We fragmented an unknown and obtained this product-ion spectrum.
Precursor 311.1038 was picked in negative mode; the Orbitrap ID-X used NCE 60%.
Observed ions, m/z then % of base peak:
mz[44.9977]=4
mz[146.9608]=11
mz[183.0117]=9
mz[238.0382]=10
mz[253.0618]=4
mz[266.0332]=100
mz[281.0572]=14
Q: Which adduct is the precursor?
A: [M-H]-
Q: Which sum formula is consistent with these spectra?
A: C17H16N2O4
Q: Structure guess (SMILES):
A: COc1ccc(-c2nc3ccc(NC(C)=O)cc3o2)cc1OC
